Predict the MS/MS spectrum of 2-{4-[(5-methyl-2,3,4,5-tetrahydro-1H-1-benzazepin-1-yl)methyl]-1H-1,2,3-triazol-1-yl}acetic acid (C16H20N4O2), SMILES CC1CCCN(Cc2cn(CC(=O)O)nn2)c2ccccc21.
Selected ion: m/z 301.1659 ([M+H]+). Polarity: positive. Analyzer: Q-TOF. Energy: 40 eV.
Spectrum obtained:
DOMINANT [over 30%] | 146.097 [C10H12N+]	174.128 [C12H16N+]
INTERMEDIATE [5 to 30%] | 132.081 [C9H10N+]	144.081 [C10H10N+]	156.081 [C11H10N+]	161.120 [C11H15N+]	183.104	198.128
